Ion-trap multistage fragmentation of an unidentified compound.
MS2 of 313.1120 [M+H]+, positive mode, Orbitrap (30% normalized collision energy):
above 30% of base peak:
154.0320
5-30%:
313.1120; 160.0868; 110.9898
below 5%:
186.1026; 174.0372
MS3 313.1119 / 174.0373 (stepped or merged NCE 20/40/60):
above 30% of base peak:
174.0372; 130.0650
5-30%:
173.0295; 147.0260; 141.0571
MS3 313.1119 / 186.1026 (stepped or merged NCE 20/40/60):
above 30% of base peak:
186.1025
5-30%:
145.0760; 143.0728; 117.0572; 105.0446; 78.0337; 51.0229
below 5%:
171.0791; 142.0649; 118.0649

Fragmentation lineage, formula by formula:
C16H17N4OS+, minus C5H5NOS gives C11H12N3+
MolecularFormula: C16H16N4OS
2D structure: Cc1cc(-c2cccnc2)nn1CCNC(=O)c1ccsc1
